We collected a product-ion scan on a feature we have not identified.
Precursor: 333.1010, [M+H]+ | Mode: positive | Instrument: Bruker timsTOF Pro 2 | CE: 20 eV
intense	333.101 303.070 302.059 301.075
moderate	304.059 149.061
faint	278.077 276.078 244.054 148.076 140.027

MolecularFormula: C17H17ClN2O3. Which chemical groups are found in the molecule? ester, amide, methoxy, aniline nitrogen, benzene ring, aryl chloride. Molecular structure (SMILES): Clc1cc(NCc2cccc(C(=O)OC)c2)ccc1C(=O)NC. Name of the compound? methyl 3-({[3-chloro-4-(methylcarbamoyl)phenyl]amino}methyl)benzoate.
